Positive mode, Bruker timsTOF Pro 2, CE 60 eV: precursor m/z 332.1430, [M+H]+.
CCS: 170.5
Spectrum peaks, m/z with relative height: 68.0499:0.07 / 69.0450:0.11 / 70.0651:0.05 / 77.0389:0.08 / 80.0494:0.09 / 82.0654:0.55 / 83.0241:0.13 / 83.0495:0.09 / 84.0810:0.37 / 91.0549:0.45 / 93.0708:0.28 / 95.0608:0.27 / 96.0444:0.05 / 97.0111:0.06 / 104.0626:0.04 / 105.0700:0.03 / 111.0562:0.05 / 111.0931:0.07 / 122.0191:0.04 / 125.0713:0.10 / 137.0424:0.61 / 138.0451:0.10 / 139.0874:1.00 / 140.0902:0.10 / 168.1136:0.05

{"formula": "C17H21N3O2S", "groups": "amide; thioether; benzene ring; piperidine", "smiles": "Cc1ccc(SCC(=O)N2CCCC(c3nc(C)no3)C2)cc1"}
